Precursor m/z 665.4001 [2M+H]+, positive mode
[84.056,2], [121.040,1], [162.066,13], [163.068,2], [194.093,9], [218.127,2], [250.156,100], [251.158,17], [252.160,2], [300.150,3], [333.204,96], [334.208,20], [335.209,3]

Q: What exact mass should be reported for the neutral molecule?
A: 332.1961
Q: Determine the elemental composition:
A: C16H24N6O2
Q: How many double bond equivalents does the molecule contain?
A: 8
Q: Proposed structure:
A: COC1CC(c2nncn2C)N(c2cncc(OCC(C)C)n2)C1
Q: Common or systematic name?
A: 2-[(2S,4R)-4-methoxy-2-(4-methyl-4H-1,2,4-triazol-3-yl)pyrrolidin-1-yl]-6-(2-methylpropoxy)pyrazine
Q: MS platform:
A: Bruker timsTOF Pro 2
Q: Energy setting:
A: 20/40/60 eV combined
Q: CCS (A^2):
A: 250.8
